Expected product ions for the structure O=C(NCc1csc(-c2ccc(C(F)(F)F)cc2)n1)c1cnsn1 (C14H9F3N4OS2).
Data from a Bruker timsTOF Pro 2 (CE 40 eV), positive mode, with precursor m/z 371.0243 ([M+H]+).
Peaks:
70.9949 (34), 72.9907 (2), 172.0376 (5), 242.0251 (100), 244.0227 (7)
CCS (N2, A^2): 179.7
